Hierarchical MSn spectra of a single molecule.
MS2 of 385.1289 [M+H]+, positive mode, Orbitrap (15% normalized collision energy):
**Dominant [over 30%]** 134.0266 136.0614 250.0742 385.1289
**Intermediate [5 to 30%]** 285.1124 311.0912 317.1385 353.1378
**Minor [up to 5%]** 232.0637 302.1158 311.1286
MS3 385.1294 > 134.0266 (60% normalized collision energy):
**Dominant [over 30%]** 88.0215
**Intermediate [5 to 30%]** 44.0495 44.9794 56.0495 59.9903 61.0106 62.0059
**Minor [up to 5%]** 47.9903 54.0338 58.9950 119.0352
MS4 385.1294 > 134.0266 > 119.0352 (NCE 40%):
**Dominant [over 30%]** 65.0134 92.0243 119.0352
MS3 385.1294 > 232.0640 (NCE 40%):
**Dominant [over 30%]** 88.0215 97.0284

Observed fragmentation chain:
C14H21N6O5S+ -(C10H13N5O3)-> C4H8NO2S+
C14H21N6O5S+ -(C5H7N5O)-> C9H14NO4S+
Which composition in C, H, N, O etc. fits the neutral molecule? C14H20N6O5S
Natural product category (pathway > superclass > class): Carbohydrates; Nucleosides
Compound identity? S-adenosylhomocysteine
Propose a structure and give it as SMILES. C(=O)(O)C(N)CCSCC1OC(n2cnc3c(N)ncnc32)C(O)C1O
